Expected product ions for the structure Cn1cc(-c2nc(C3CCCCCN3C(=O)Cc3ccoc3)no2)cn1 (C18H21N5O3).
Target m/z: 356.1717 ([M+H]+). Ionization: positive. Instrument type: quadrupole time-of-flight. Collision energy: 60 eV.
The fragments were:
81.034,105 <C5H5O+>
81.070,30 <C6H9+>
98.097,1000 <C6H12N+>
109.040,217 <C5H5N2O+>
